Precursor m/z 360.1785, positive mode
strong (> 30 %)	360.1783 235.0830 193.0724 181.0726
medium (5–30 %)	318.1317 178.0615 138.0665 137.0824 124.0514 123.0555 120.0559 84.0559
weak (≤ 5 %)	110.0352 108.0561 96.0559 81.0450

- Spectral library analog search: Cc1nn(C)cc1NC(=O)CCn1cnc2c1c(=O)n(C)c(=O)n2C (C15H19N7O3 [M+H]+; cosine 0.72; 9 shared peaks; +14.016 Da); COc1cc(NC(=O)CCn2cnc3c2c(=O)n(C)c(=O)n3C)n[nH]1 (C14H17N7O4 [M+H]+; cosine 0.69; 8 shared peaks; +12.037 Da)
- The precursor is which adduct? [M+H]+
- Formula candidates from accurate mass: C16H21N7O3 (+1.8 ppm), C12H25F3N5O2P (+4.0 ppm), C15H25N3O7 (+5.5 ppm), C11H27F2N7S2 (-7.0 ppm), C13H22F5N5O (-9.0 ppm); 56 CHNOPSFCl formulas within 10 ppm
- Anyone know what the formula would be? C16H21N7O3
- Assign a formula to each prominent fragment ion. 235.0830 C10H11N4O3+, 193.0724 C8H9N4O2+, 181.0726 C7H9N4O2+, 178.0615 C8H8N3O2+, 120.0559 C6H6N3+
- Which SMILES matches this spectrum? CC(C)n1nccc1NC(=O)CCn1cnc2c1c(=O)n(C)c(=O)n2C
- Common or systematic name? 3-(1,3-dimethyl-2,6-dioxo-2,3,6,7-tetrahydro-1H-purin-7-yl)-N-[1-(propan-2-yl)-1H-pyrazol-5-yl]propanamide
- MS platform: Bruker timsTOF Pro 2
- Energy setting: stepped 20/40/60 eV
- Collision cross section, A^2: 185.1
